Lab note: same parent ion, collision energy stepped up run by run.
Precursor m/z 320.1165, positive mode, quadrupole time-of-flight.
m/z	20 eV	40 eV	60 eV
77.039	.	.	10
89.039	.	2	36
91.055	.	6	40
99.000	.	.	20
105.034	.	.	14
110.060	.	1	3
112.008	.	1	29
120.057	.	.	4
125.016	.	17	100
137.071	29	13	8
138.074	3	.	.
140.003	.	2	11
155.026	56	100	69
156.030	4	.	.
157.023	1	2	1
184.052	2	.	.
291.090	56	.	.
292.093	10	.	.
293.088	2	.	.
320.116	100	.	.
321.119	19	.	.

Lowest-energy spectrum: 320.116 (C16H19ClN3O2+) on top. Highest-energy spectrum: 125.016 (C7H6Cl+) on top.
Q: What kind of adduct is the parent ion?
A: [M+H]+
Q: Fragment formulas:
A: 291.090 C15H16ClN2O2+, 155.026 C8H8ClO+, 137.071 C7H9N2O+, 125.016 C7H6Cl+, 112.008 C6H5Cl+, 105.034 C7H5O+, 99.000 C5H4Cl+, 91.055 C7H7+
Q: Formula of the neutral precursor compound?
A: C16H18ClN3O2
Q: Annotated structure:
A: COc1ccc(Cl)c(Cn2cnc3c(c2=O)CCNCC3)c1
Q: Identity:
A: 3-[(2-chloro-5-methoxyphenyl)methyl]-3H,4H,5H,6H,7H,8H,9H-pyrimido[4,5-d]azepin-4-one
